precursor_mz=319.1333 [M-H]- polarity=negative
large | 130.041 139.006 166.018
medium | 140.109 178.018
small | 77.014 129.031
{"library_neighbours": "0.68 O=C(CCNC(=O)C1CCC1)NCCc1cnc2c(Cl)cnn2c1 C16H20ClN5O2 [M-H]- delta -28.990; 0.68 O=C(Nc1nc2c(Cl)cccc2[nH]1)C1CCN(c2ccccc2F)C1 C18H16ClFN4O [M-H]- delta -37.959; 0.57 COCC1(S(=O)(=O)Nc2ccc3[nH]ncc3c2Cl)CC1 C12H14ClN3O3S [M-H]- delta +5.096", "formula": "C16H21ClN4O", "fragments": "178.018 C8H5ClN3-; 166.018 C7H5ClN3-; 140.109 C8H14NO-; 130.041 C7H4N3-", "smiles": "CC(C)(C(=O)NCCc1cnc2c(Cl)cnn2c1)C1CCC1", "instrument": "Bruker timsTOF Pro 2", "collision_energy": "40 eV", "ccs": "178.1"}
